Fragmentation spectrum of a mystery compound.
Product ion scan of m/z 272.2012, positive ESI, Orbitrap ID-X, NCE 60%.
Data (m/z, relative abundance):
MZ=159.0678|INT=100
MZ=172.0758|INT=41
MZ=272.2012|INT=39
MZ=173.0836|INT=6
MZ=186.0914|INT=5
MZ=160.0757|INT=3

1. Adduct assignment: [M+H]+
2. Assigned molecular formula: C18H25NO
3. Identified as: 2-Nonylquinolin-4(1h)-One
4. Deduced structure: CCCCCCCCCc1cc(=O)c2ccccc2[nH]1
